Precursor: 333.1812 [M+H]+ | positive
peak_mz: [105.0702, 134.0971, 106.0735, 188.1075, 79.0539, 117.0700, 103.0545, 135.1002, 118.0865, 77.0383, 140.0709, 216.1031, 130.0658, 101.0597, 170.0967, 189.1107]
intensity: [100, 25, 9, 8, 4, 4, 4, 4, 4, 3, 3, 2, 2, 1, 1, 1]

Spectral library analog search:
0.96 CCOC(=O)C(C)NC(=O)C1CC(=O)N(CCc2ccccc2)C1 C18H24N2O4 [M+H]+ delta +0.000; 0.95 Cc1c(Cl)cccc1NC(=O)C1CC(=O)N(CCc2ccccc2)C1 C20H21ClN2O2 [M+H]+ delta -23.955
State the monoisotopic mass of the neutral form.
332.1736
Which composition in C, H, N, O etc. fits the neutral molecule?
C18H24N2O4
Major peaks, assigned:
188.1075 C12H14NO+; 134.0971 C9H12N+; 118.0865 C5H12NO2+; 117.0700 C9H9+; 105.0702 C8H9+; 103.0545 C8H7+; 79.0539 C6H7+; 77.0383 C6H5+
Diagnostic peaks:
77.0383 = phenyl
Q: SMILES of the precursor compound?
C(=O)(OC)C(C)(C)NC(=O)C1CC(=O)N(CCc2ccccc2)C1
Instrument:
Bruker timsTOF Pro 2
Energy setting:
40 eV
Collision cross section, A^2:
176.8
